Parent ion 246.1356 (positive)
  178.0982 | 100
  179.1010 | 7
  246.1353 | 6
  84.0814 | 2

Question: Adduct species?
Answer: [M+H]+
Question: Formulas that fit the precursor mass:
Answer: C12H15N5O (+2.7 ppm), C10H20N3O2P (-4.0 ppm), C11H20ClN3O (-4.8 ppm); 8 CHNOPSFCl formulas within 10 ppm
Question: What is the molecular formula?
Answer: C12H15N5O
Question: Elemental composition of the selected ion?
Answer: C12H16N5O+
Question: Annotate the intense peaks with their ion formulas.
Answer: 178.0982 C9H12N3O+
Question: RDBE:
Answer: 8
Question: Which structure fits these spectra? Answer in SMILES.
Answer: O=C(c1cc[nH]n1)N1CCCC1Cn1cccn1
Question: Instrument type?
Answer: Bruker timsTOF Pro 2
Question: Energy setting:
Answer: 20 eV
Question: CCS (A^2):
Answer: 151.3
